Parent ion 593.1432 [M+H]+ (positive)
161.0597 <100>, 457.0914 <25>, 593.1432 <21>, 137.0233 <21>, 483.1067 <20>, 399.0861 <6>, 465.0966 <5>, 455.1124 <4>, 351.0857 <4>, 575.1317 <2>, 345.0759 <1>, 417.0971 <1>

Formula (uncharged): C34H24O10
Which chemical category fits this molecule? Phenylpropanoids and polyketides > 2-arylbenzofuran flavonoids
What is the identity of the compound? Mulberrofuran q
Structure, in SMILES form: c1(O)ccc(C23Oc4cc(-c5cc6ccc(O)cc6o5)cc(O)c4C4C(=O)C5(C)CC(c6ccc(O)cc6O5)C42O3)c(O)c1
Top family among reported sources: Moraceae
Instrument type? Orbitrap ID-X
Which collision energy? 20% (normalized)
